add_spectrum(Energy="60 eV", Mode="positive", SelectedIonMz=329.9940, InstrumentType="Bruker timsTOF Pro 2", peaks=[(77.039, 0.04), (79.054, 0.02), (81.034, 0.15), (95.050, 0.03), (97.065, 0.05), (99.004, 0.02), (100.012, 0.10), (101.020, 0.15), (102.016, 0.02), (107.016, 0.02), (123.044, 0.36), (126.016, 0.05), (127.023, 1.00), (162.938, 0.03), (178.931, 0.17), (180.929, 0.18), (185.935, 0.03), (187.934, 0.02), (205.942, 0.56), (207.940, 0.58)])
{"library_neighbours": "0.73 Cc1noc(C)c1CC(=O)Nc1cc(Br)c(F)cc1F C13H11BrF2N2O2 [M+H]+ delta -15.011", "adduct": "[M+H]+", "formula": "C13H10BrF2NO2", "smiles": "c1(F)cc(F)cc(Br)c1NC(=O)c1cc(C)oc1C"}
